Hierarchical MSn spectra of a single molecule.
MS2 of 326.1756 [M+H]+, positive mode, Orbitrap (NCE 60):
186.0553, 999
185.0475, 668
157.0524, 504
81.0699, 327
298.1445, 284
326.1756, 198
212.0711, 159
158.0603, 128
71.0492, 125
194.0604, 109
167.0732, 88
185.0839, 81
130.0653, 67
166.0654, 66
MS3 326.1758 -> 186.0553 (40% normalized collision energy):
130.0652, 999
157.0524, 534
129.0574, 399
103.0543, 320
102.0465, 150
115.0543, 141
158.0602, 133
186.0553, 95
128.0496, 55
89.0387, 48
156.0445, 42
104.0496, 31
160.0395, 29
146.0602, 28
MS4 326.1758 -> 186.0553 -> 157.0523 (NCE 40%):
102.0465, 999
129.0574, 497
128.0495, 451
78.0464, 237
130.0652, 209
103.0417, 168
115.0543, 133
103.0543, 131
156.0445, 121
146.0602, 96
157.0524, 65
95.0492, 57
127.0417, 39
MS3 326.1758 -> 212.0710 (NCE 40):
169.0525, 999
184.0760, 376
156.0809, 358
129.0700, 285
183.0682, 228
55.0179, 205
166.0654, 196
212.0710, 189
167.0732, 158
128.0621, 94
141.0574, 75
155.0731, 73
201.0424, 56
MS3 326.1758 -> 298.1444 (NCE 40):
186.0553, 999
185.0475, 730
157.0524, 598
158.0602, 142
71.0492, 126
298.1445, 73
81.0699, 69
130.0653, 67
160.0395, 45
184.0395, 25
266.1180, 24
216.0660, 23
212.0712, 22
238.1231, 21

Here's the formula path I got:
C20H24NO3+ -(C9H16O)-> C11H8NO2+ -(CHO)-> C10H7NO+
C20H24NO3+ -(C7H14O)-> C13H10NO2+
C20H24NO3+ -(C2H4)-> C18H20NO3+
{"formula": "C20H23NO3", "smiles": "COC1CCC(C(=O)c2ccc3nc4c(cc3c2)CCCO4)CC1"}
